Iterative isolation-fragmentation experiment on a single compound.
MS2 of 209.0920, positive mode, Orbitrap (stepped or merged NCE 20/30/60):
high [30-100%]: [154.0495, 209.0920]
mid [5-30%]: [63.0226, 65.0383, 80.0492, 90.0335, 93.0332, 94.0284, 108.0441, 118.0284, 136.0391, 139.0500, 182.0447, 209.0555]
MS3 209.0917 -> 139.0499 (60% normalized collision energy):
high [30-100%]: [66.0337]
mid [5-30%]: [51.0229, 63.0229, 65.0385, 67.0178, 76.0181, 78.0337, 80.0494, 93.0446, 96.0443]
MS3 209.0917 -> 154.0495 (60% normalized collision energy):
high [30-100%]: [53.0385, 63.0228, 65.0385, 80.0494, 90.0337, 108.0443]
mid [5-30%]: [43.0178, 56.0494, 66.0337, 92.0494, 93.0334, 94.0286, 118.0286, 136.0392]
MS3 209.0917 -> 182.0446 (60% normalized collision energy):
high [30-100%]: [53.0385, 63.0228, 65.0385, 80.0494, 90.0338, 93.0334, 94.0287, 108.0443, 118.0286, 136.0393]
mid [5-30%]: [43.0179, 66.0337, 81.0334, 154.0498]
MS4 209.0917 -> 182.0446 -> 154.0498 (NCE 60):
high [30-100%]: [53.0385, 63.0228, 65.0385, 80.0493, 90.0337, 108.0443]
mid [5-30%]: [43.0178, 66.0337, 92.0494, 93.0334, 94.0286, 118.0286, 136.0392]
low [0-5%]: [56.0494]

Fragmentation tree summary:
C10H13N2O3+ -(C3H5N)-> C7H8NO3+
1. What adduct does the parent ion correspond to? [M+H]+
2. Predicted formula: C10H12N2O3
3. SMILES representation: Cc1nc(C(=O)N(C)C)ccc1C(=O)O
